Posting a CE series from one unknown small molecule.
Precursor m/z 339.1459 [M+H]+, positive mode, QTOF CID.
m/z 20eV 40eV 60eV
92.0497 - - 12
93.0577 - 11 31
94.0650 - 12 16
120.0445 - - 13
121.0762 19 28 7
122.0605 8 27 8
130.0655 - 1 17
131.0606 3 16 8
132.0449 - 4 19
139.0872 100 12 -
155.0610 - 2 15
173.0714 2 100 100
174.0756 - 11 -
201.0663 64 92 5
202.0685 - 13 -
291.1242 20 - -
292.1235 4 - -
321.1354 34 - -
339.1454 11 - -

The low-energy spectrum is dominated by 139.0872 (C7H11N2O+), the high-energy spectrum by 173.0714 (C10H9N2O+).
Fragments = 321.1354 C18H17N4O2+; 291.1242 C17H15N4O+; 201.0663 C11H9N2O2+; 173.0714 C10H9N2O+; 155.0610 C10H7N2+; 139.0872 C7H11N2O+; 132.0449 C8H6NO+; 131.0606 C8H7N2+
Formula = C18H18N4O3
Smiles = O=C(CCc1nc2ccccc2c(=O)[nH]1)NC(CO)c1ccccn1
